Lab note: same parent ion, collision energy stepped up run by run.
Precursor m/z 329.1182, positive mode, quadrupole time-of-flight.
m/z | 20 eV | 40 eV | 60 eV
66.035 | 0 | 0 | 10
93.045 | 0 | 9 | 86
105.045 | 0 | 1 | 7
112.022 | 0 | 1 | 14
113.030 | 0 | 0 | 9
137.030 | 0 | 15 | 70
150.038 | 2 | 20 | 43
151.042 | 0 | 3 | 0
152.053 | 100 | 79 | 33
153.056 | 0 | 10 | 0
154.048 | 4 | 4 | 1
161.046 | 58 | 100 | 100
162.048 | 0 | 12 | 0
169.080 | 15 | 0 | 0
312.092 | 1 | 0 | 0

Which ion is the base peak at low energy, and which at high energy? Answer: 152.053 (C8H10NS+) and 161.046 (C7H5N4O+), respectively.
{"adduct": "[M+H]+", "formula": "C15H16N6OS", "smiles": "Cc1csc(C(NC(=O)Nc2nnc3ccccn23)C2CC2)n1"}
